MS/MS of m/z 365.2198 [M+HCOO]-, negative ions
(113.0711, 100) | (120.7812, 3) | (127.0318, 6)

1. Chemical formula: C17H28N4O2
2. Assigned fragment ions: 113.0711 C5H9N2O-
3. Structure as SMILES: CC(C)(C)CC(=O)N1CCCC1C(=O)NCc1cnn(C)c1C
4. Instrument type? Bruker timsTOF Pro 2
5. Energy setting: 60 eV
6. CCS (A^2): 188.8
